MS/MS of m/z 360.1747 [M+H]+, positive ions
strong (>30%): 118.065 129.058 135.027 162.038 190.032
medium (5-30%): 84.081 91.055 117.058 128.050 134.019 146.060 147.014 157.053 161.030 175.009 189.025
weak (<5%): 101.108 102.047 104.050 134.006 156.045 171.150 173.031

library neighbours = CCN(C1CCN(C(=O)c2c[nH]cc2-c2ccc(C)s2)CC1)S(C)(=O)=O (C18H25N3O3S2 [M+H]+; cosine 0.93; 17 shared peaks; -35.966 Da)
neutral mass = 359.1667
candidate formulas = C17H19F2N7 (+1.2 ppm), C16H26FN3O3S (-1.3 ppm), C19H25N3O2S (+1.9 ppm), C18H27ClFNO3 (+3.0 ppm), C15H31ClFNO3S (-6.4 ppm); 65 CHNOPSFCl formulas within 10 ppm
formula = C19H25N3O2S
fragments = 190.032 C10H8NOS+; 162.038 C9H8NS+; 84.081 C5H10N+
groups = amide; piperidine; thiophene
smiles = s1c(C)ccc1-c1c[nH]cc1C(=O)N1CCC(NC(=O)C(C)C)CC1
name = 2-methyl-N-{1-[4-(5-methylthiophen-2-yl)-1H-pyrrole-3-carbonyl]piperidin-4-yl}propanamide
instrument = Bruker timsTOF Pro 2
collision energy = 60 eV
ccs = 190.9
